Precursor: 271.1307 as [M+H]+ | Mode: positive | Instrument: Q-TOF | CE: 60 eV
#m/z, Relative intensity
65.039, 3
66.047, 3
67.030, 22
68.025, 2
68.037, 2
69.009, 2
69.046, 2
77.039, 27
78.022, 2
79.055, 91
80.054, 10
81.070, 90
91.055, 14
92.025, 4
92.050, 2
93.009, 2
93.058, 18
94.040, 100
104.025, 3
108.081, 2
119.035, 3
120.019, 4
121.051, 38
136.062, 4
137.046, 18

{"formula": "C13H14N6O", "smiles": "N#CC1(c2nc(-c3nccc(N)n3)no2)CCCCC1", "name": "1-[3-(4-aminopyrimidin-2-yl)-1,2,4-oxadiazol-5-yl]cyclohexane-1-carbonitrile"}
